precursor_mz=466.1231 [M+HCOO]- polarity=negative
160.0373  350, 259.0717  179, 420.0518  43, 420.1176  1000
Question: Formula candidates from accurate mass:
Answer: C20H18F3N3O4 (-0.1 ppm), C18H21ClFN7S (-0.6 ppm), C14H20FN5O9 (+0.9 ppm), C17H27NO7S2 (+4.8 ppm); 103 CHNOPSFCl formulas within 5 ppm
Question: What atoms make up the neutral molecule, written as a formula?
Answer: C20H18F3N3O4
Question: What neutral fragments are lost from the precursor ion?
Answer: CH2O2 (formic acid from the adduct) to 420.1176
Question: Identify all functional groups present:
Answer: lactam, urea, benzene ring, trifluoromethyl
Question: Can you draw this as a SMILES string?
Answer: O=C(NCC1CC(=O)N(c2ccc3c(c2)OCO3)C1)Nc1cccc(C(F)(F)F)c1
Question: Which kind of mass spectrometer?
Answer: Orbitrap ID-X
Question: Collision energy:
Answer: NCE 15
